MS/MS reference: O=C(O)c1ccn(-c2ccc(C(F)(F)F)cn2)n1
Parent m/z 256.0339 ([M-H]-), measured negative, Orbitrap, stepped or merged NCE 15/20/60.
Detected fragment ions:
30-100%: 212.043
5-30%: 161.032, 114.016, 94.009, 185.032, 65.014
0-5%: 165.026, 50.003, 118.009, 138.015, 98.003
